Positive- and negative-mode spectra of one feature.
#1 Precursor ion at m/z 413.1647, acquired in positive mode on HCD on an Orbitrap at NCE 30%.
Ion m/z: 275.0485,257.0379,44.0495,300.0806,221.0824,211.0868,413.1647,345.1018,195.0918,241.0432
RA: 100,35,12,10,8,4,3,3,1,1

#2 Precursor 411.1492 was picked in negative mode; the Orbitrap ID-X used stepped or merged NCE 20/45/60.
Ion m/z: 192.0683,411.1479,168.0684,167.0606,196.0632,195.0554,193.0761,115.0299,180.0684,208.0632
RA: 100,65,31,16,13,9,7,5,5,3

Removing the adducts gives 412.1574 from 413.1647 as [M+H]+; 412.1565 from 411.1492 as [M-H]-.
{"formula": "C21H24N4O3S", "fragments": "from the [M+H]+ precursor, 300.0806 C15H14N3O2S+; 257.0379 C13H9N2O2S+; 44.0495 C2H6N+", "class": "Organoheterocyclic compounds > Benzimidazoles > Phenylbenzimidazoles", "smiles": "CN(CC(=O)NC1CCCC1)S(=O)(=O)c1ccc2nc(-c3ccccc3)[nH]c2c1", "name": "N-CYCLOPENTYL-2-(N-METHYL2-PHENYL-1H-1,3-BENZODIAZOLE-5-SULFONAMIDO)ACETAMIDE"}
